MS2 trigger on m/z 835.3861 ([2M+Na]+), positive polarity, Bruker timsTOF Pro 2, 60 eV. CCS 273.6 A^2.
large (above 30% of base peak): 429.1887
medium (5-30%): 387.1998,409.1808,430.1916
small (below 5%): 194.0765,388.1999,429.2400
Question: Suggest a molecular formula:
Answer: C21H25F3N4O
Question: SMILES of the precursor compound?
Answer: CCCn1ncc(C(=O)NC2CCN(c3ccc(C(F)(F)F)cc3)C2)c1C1CC1
